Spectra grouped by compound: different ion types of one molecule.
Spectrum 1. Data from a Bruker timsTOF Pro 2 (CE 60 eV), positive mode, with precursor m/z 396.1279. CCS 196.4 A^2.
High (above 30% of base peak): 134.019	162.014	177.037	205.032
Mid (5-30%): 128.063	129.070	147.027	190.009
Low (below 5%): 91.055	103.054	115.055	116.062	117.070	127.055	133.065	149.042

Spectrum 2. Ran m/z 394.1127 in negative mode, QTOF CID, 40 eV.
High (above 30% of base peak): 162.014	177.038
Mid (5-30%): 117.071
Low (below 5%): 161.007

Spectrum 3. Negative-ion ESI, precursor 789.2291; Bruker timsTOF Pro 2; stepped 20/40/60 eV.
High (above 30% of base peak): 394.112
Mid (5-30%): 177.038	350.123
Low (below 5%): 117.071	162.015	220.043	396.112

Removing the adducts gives 395.1206 from 396.1279 as [M+H]+; 395.1200 from 394.1127 as [M-H]-; 395.1182 from 789.2291 as [2M-H]-.
FORMULA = C22H21NO4S
FRAGMENTS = from the [2M-H]- precursor, 394.112 C22H20NO4S-, 177.038 C10H9OS-
SMILES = COc1ccc2sc(C(=O)N3CC(C(=O)O)C(c4ccccc4)C3)c(C)c2c1
